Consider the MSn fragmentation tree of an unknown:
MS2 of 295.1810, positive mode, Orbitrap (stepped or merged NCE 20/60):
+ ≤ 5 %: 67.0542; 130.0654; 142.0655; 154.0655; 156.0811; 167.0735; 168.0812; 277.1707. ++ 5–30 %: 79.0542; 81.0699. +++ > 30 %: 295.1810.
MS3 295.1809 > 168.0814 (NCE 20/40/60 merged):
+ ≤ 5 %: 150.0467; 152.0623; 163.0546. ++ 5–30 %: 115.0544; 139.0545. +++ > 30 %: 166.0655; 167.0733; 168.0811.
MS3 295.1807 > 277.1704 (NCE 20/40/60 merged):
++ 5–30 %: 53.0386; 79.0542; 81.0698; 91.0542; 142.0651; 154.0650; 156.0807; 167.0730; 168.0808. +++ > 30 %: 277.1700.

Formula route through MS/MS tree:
C19H23N2O+ -(C7H13NO)-> C12H10N+
C19H23N2O+ -(H2O)-> C19H21N2+
Question: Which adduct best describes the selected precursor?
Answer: [M+H]+
Question: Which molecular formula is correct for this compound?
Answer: C19H22N2O
Question: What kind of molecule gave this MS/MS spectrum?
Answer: Alkaloids and derivatives / Cinchona alkaloids
Question: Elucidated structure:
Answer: C=CC1CN2CCC1CC2C(O)c1ccnc2ccccc12
Question: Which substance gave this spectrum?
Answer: cinchonine
Question: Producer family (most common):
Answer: Rubiaceae
